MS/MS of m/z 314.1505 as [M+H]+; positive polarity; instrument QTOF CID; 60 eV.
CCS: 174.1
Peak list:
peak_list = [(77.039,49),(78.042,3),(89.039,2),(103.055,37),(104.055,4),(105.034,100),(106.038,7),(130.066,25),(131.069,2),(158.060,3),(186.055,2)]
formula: C17H19N3O3
smiles: C1(C)CN(C(=O)c2nc(C)oc2-c2ccccc2)CC1C(N)=O
